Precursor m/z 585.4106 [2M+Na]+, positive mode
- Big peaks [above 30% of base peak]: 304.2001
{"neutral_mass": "281.2103", "formula": "C15H27N3O2", "precursor_ion": "C30H54N6NaO4+", "fragments": "304.2001 C15H27N3NaO2+", "instrument": "Bruker timsTOF Pro 2", "collision_energy": "40 eV", "ccs": "244.8"}
